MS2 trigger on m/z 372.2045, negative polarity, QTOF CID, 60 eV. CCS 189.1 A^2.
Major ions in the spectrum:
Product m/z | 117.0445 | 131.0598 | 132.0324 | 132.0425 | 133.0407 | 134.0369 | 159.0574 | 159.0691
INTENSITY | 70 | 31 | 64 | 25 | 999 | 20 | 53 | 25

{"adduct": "[M-H]-", "neutral_mass": "373.2114", "formula": "C19H27N5O3", "rdbe": "9", "groups": "tertiary amine; urea; benzene ring; morpholine; pyrrolidine; imidazole", "smiles": "C1COCCN1CC1CCCN1C(=O)NCCn1c(=O)[nH]c2ccccc21"}
